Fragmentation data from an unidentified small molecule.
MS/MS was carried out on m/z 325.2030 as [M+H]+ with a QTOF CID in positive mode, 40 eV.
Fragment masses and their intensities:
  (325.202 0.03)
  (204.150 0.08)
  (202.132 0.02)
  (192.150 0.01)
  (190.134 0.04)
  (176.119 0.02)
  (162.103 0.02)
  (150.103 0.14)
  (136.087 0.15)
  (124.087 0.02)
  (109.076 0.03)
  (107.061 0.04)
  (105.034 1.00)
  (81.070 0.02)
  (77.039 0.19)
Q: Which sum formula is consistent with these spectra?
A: C19H24N4O
Q: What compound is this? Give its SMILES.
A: Cc1cnc(C)c(N2CCCC(CNC(=O)c3ccccc3)C2)n1
Q: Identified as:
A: N-{[1-(3,6-dimethylpyrazin-2-yl)piperidin-3-yl]methyl}benzamide
